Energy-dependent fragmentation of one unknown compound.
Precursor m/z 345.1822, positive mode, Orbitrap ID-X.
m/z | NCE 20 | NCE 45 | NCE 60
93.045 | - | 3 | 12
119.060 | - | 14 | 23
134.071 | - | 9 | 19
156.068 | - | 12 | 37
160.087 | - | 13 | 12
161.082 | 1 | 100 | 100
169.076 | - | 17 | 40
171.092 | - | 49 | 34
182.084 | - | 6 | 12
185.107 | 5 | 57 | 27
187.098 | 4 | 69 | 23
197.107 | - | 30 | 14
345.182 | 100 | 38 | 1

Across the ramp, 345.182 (C20H21N6+) is the base peak at the low end and 161.082 (C8H9N4+) at the high end.
1. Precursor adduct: [M+H]+
2. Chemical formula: C20H20N6
3. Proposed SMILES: Cc1cc(N2CC(n3c(C4CC4)nc4ccccc43)C2)n2nccc2n1
4. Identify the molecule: 2-cyclopropyl-1-(1-{5-methylpyrazolo[1,5-a]pyrimidin-7-yl}azetidin-3-yl)-1H-1,3-benzodiazole
